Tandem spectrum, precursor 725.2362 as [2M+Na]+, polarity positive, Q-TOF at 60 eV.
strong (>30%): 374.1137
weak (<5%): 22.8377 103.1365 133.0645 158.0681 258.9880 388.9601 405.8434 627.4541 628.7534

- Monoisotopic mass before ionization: 351.1228
- Give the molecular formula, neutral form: C14H20F3N3O2S
- State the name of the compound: 4-methoxy-N-[1-(2-methyl-1,3-thiazol-4-yl)ethyl]-4-(trifluoromethyl)piperidine-1-carboxamide
- Enter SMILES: COC1(C(F)(F)F)CCN(C(=O)NC(C)c2csc(C)n2)CC1
